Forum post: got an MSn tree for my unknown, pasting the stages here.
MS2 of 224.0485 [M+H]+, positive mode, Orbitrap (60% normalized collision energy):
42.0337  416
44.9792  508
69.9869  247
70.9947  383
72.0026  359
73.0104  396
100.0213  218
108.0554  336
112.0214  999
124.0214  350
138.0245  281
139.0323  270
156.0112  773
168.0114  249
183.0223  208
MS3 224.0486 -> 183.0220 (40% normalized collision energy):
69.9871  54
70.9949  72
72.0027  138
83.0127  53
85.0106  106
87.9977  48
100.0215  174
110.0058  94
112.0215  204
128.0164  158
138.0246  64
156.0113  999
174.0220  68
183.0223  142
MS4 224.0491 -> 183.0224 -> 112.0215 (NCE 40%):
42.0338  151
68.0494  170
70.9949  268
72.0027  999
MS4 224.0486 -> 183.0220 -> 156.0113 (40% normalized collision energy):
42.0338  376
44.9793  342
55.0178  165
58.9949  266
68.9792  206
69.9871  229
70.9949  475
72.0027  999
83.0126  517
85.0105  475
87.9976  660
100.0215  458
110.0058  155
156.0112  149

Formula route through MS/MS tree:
C9H10N3O2S+ -(C2H3N)-> C7H7N2O2S+ -(CHN)-> C6H6NO2S+
{"formula": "C9H9N3O2S", "smiles": "Cc1nc(-c2cnn(C)c2)sc1C(=O)O"}
